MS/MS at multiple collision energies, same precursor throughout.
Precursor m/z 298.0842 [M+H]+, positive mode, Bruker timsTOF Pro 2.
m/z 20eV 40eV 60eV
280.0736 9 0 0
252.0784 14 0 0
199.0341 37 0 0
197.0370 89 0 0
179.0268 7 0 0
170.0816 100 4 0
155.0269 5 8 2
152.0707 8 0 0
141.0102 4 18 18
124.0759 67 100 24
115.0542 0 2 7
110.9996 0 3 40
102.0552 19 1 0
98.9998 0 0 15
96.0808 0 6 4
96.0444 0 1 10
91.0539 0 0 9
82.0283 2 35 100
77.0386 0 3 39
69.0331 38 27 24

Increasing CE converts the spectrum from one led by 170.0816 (C8H12NO3+) to one led by 82.0283 (C4H4NO+).
1. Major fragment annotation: 252.0784 C13H15ClNO2+, 197.0370 C10H10ClO2+, 170.0816 C8H12NO3+, 141.0102 C7H6ClO+, 124.0759 C7H10NO+, 110.9996 C6H4Cl+, 102.0552 C4H8NO2+, 98.9998 C5H4Cl+
2. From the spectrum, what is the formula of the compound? C14H16ClNO4
3. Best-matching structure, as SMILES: O=C(CCCOc1ccccc1Cl)NC1(C(=O)O)CC1
4. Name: 1-[4-(2-chlorophenoxy)butanamido]cyclopropane-1-carboxylic acid
